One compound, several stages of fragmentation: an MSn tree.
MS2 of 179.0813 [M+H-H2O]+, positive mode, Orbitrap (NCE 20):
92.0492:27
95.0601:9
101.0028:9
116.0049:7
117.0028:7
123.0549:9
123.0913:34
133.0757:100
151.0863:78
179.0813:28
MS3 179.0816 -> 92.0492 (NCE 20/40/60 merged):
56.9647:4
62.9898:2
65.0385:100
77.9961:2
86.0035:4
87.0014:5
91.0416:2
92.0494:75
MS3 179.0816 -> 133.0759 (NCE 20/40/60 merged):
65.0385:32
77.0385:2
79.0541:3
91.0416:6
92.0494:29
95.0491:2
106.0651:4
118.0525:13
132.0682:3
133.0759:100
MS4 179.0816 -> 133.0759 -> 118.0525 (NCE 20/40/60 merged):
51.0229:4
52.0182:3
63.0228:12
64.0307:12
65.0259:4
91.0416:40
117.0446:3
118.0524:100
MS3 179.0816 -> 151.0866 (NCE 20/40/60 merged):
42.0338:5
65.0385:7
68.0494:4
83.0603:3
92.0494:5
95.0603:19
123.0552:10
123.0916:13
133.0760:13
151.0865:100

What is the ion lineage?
C9H11N2O2+ -(C3H5NO2)-> C6H6N+
C9H11N2O2+ -(CH2O2)-> C8H9N2+ -(CH3)-> C7H6N2+
C9H11N2O2+ -(CO)-> C8H11N2O+
- Which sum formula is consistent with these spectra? C9H12N2O3
- Give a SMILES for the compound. Cn1cc(C(=O)O)c(C2CCOC2)n1
